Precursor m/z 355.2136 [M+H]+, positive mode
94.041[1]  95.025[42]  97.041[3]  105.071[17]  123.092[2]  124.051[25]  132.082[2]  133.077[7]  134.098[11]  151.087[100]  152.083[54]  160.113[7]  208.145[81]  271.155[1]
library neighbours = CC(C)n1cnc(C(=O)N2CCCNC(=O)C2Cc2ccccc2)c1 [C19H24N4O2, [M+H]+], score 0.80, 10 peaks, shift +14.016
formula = C20H26N4O2
rdbe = 10
smiles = CC(C)Cn1nccc1C(=O)N1CCCNC(=O)C1Cc1ccccc1
instrument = Bruker timsTOF Pro 2
collision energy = 40 eV
ccs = 181.2
